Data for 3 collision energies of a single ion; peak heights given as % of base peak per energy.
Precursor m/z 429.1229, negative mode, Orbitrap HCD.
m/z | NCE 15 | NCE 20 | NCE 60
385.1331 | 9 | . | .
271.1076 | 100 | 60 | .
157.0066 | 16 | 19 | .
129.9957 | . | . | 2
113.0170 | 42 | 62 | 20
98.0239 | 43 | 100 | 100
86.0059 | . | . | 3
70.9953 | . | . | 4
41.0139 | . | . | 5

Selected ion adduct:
[M-H]-
Anyone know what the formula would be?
C20H22N4O5S
Canonical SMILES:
C(CNC(=O)c1sc(NC(=O)CCC(=O)O)nc1C)c1c[nH]c2ccc(OC)cc12
Name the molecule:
EiM08-26631
